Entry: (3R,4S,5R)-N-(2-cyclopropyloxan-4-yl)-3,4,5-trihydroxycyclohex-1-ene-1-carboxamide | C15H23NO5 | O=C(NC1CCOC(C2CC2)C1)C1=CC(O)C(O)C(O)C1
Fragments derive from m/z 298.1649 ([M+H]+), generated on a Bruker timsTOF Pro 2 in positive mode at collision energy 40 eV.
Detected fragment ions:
**DOMINANT (over 30%)** 77.039 [C6H5+], 79.055 [C6H7+], 83.050 [C5H7O+], 91.055 [C7H7+], 111.045 [C6H7O2+]
**INTERMEDIATE (5 to 30%)** 81.070 [C6H9+], 95.086 [C7H11+], 105.071 [C8H9+], 107.086 [C8H11+], 139.040 [C7H7O3+]
**MINOR (up to 5%)** 110.061 [C6H8NO+], 125.097 [C8H13O+], 157.051 [C7H9O4+], 173.039
